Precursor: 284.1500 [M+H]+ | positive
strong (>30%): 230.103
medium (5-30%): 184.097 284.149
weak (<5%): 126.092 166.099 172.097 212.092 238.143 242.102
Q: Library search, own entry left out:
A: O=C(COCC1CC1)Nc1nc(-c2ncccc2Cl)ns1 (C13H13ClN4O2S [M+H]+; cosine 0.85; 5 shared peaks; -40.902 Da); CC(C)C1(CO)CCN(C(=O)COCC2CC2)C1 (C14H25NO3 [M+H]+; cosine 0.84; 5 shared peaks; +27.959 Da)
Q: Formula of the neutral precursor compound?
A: C14H21NO5
Q: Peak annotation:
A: 242.102 C11H16NO5+; 230.103 C10H16NO5+; 212.092 C10H14NO4+; 184.097 C9H14NO3+; 172.097 C8H14NO3+; 126.092 C7H12NO+
Q: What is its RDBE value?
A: 5
Q: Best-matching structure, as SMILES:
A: O=C(COCC1CC1)N1CC2COCCC2(C(=O)O)C1
Q: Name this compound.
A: (3aS,7aS)-2-[2-(cyclopropylmethoxy)acetyl]-octahydropyrano[3,4-c]pyrrole-7a-carboxylic acid
Q: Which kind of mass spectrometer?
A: Bruker timsTOF Pro 2
Q: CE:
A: 20 eV
Q: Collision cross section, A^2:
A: 165.2
